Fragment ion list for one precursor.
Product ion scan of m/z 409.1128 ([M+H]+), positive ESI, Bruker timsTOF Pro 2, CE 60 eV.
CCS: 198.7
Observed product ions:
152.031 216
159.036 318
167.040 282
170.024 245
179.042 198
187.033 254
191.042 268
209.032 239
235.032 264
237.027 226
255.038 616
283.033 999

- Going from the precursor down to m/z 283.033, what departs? C6H10N2O
- Suggest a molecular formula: C18H15F3N4O4
- Moieties: ester; amide; benzene ring; pyrazole; trifluoromethyl
- Putative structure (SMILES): CCOC(=O)c1cnn(-c2ccc(C(=O)NCc3ccon3)cc2)c1C(F)(F)F
